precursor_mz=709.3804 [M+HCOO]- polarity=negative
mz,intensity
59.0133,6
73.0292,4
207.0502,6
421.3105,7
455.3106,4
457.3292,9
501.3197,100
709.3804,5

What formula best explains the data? C36H56O11. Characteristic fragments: 59.0133 = acetate or sugar cross-ring ion. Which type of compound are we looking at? Lipids and lipid-like molecules > Prenol lipids > Triterpenoids. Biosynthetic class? Terpenoids > Triterpenoids > Oleanane triterpenoids. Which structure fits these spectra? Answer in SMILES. CC1(C)CCC2(C(=O)OC3OC(CO)C(O)C(O)C3O)CCC3(C)C(=CCC4C5(C)CC(O)C(O)C(C)(C=O)C5CCC43C)C2C1O. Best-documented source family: Gesneriaceae. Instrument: Orbitrap ID-X, MSn scans merged into one pseudo-MS2. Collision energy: merged NCE 20/30/40/60.
